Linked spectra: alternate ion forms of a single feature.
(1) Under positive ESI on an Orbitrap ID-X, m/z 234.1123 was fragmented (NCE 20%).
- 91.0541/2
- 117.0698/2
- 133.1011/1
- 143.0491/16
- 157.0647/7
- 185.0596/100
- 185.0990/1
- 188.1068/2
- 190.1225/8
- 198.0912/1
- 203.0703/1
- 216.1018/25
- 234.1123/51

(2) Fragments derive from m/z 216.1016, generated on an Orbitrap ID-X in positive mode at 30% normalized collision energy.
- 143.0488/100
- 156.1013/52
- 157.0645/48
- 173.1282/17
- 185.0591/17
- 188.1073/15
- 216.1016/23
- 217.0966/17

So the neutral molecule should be 233.1050 from 234.1123 as [M+H]+, 233.1049 from 216.1016 as [M+H-H2O]+.
FORMULA: C13H15NO3
FRAGMENTS: from the [M+H]+ precursor, 216.1018 C13H14NO2+, 190.1225 C12H16NO+, 185.0596 C12H9O2+, 157.0647 C11H9O+, 143.0491 C10H7O+
CLASS: Organoheterocyclic compounds > Piperidines
SMILES: CN1C(=O)CCC(C(=O)O)C1c1ccccc1
